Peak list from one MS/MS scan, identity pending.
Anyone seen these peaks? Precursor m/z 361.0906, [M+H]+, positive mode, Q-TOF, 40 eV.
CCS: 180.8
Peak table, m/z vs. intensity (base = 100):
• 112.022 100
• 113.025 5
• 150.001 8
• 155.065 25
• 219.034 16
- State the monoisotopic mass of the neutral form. 360.0827
- Best-matching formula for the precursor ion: C15H17N6OS2+
- Note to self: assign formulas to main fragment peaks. 219.034 C9H7N4OS+; 155.065 C7H11N2S+; 112.022 C5H6NS+
- Which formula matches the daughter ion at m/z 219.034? C9H7N4OS+
- Loss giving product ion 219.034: C6H10N2S
- State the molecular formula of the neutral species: C15H16N6OS2
- Double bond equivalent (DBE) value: 11
- Structural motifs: tertiary amine; thiophene; thiazole; pyrimidine
- Structure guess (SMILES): Cn1c(=O)c2sccc2n2c(CN(C)Cc3nc(C)cs3)nnc12
